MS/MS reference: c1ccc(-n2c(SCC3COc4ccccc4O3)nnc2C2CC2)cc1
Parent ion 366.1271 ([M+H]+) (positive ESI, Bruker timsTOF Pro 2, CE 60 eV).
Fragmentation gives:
```text
77.0395; 0.266
81.0344; 0.300
91.0553; 0.570
109.0118; 0.133
109.0292; 0.368
117.0457; 0.218
118.0540; 0.216
121.0294; 0.714
134.0371; 0.141
136.0222; 0.178
144.0747; 0.647
149.0183; 0.227
149.0609; 0.135
202.0440; 0.462
216.0601; 1.000
218.0755; 0.482
```
